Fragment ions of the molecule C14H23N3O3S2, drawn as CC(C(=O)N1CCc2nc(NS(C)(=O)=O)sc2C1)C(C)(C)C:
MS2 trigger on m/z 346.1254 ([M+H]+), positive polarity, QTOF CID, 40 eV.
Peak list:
[85.101,33] [126.025,40] [127.033,60] [138.025,40] [139.033,102] [154.044,97] [155.052,74] [167.028,44] [205.010,21] [210.070,999] [212.066,54] [218.154,27] [267.141,56]
Collision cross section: 187.8
